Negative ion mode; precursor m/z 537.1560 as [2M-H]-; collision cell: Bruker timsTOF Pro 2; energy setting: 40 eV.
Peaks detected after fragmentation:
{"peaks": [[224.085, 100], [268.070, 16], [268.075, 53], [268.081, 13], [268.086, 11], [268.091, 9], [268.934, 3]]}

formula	C13H16ClNO3
smiles	CC(C)(C)C(=O)NCc1ccc(Cl)c(C(=O)O)c1
